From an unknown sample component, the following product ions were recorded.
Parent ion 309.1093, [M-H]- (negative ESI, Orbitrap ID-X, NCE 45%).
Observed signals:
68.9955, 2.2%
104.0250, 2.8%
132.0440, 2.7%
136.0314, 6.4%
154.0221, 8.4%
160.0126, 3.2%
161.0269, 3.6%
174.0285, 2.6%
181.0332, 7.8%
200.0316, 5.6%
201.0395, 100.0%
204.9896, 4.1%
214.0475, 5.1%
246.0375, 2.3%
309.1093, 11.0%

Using [M-H]-, the arithmetic 309.1093 + 1.0073 gives 310.1166 Da for M.
Considering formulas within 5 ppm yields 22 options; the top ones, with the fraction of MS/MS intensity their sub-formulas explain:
C10H14F4N6O +0.2 ppm, 89%
C13H24FO3PS -0.7 ppm, 87%
C8H19FN8S2 +2.5 ppm, 89%
C13H13F3N6 +3.9 ppm, 96%
Since C13H13F3N6 explains more fragment intensity than any rival, it was chosen (+3.9 ppm, RDBE 9).
With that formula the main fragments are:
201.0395 C7H4F3N4-, loss of C6H8N2
181.0332 C7H3F2N4-, loss of C6H9FN2
161.0269 C7H2FN4-, loss of C6H10F2N2
Which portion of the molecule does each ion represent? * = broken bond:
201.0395 *Nc1nccn2nc(C(F)(F)F)cc12
With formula C13H13F3N6, the structure that explains the spectrum is c1(C(F)(F)F)cc2c(NCCc3cnn(C)c3)nccn2n1.
